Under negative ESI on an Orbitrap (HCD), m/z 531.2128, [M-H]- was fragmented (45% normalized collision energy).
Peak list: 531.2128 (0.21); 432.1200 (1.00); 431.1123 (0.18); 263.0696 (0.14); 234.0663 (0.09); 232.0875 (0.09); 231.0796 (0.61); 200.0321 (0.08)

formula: C29H27F3N6O
smiles: Cc1ccc(C(=O)Nc2ccc(CN3CCN(C)CC3)c(C(F)(F)F)c2)cc1C#Cc1cnc2cccnn12
name: Ponatinib
